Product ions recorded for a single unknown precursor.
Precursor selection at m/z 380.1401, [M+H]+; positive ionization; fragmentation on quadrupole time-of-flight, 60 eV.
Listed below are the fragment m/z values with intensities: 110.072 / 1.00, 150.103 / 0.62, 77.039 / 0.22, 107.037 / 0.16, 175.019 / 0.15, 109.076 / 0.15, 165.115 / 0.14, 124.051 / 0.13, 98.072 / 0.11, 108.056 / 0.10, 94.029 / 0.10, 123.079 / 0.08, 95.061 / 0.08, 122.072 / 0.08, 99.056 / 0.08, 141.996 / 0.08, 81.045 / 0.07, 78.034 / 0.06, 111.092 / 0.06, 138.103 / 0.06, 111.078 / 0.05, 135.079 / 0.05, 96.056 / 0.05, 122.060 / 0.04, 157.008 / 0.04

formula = C16H21N5O4S
smiles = CCOc1ccc(S(=O)(=O)NC2CCCN(c3ccnn3C)C2=O)cn1
